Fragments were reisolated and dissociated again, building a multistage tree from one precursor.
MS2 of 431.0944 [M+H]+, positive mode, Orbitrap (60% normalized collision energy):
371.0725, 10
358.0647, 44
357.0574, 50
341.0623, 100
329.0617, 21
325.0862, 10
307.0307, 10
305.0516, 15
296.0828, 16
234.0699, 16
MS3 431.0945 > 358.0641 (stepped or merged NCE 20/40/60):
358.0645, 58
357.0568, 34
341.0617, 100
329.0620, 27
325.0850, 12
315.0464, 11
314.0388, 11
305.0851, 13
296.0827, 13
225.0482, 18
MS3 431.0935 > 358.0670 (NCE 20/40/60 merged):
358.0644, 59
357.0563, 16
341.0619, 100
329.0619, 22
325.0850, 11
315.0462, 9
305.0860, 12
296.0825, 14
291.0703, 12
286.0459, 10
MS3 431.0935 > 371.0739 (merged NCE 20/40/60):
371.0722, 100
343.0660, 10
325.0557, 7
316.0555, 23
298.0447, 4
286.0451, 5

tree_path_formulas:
C20H20ClN4O3S+ -(ClH8NO)-> C20H12N3O2S+
C20H20ClN4O3S+ -(C2H4O2)-> C18H16ClN4OS+
Best-fit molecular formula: C20H19ClN4O3S
Structure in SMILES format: COC(=O)CC1N=C(c2ccc(Cl)cc2)c2c(sc(CO)c2C)-n2c(C)nnc21
